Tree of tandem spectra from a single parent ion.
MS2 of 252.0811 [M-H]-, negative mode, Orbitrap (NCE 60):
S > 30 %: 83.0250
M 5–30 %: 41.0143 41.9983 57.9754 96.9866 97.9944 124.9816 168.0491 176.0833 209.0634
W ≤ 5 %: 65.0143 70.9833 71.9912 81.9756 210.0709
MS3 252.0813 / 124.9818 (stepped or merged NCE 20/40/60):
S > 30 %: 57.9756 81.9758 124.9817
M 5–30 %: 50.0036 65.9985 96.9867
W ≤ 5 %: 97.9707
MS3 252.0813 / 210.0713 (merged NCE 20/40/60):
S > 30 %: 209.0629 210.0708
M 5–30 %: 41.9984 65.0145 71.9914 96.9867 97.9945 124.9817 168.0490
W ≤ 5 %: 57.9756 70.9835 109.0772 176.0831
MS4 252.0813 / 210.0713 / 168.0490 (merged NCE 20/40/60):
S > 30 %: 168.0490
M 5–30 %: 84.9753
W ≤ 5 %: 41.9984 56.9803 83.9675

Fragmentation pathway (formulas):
C11H14N3O2S-, minus C7H13NO gives C4HN2OS-
C11H14N3O2S-, minus C2H2O gives C9H12N3OS-, minus CH2N2 gives C8H10NOS-
1. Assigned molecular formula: C11H15N3O2S
2. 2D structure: O=C(c1csc(NC(C)=O)n1)N1CCCCC1
